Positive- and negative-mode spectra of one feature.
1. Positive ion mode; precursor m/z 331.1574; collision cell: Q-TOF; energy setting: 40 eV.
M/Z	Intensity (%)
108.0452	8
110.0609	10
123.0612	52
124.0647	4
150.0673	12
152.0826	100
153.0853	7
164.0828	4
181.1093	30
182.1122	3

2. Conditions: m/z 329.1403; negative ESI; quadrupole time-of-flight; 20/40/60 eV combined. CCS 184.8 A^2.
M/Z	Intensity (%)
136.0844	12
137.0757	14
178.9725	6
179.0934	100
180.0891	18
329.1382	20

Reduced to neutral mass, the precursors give 330.1501 from 331.1574 as [M+H]+, 330.1476 from 329.1403 as [M-H]-.
What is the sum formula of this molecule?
C17H19FN4O2
Which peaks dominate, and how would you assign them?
from the [M-H]- precursor, 179.0934 C8H11N4O-
What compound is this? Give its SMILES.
Cc1ccc(F)c(CC(=O)N2CCC(c3cc(O)nc(N)n3)C2)c1
